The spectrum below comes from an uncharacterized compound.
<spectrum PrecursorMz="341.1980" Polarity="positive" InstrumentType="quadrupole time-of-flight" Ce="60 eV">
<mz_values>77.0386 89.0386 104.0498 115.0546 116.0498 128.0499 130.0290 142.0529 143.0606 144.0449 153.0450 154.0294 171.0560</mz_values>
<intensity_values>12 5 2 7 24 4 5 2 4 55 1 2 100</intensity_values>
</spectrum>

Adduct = [M+H]+
Formula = C19H24N4O2
Name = N-{[(2R)-6-oxopiperidin-2-yl]methyl}-5-phenyl-1-(propan-2-yl)-1H-pyrazole-4-carboxamide
Smiles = CC(C)n1ncc(C(=O)NCC2CCCC(=O)N2)c1-c1ccccc1
